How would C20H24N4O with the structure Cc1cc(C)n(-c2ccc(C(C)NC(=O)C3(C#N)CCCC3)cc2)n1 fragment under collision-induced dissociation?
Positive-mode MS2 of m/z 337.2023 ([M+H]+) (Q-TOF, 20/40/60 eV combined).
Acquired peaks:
**+++ [30-100%]** 199.1236 / 337.2031
**++ [5-30%]** 143.0734 / 158.0951 / 159.0927 / 173.1077
CCS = 181.9
